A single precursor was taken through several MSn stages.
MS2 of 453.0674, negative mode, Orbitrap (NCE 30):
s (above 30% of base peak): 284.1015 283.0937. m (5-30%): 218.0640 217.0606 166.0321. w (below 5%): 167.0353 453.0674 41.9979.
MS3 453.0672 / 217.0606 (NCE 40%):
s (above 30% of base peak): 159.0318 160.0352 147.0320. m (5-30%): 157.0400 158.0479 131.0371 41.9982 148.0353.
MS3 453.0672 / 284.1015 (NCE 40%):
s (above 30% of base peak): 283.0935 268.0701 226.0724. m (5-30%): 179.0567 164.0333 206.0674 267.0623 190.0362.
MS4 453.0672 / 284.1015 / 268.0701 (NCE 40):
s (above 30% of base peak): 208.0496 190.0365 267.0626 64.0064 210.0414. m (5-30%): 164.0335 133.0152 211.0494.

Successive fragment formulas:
C20H18BrN6O2-, minus C7H6Br gives C13H12N6O2-, minus CH4 gives C12H8N6O2-
Adduct	[M-H]-
Formula	C20H19BrN6O2
Smiles	Cn1c(=O)c2c(nc(NCc3cccnc3)n2Cc2cccc(Br)c2)n(C)c1=O
